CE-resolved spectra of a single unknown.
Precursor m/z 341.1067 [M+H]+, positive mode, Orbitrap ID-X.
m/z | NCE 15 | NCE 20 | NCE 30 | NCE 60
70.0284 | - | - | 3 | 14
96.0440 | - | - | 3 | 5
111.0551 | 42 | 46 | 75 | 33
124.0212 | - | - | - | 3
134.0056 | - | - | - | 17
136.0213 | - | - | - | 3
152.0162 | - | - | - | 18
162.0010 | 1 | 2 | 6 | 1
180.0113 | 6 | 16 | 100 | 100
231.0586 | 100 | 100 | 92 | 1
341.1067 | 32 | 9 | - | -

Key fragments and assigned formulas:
231.0586 C12H11N2OS+; 134.0056 C7H4NS+; 111.0551 C5H7N2O+; 70.0284 C3H4NO+
What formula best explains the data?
C17H16N4O2S
Give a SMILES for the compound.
n1c(OC2CCN(C(=O)c3nc4ccccc4s3)C2)ccnc1C
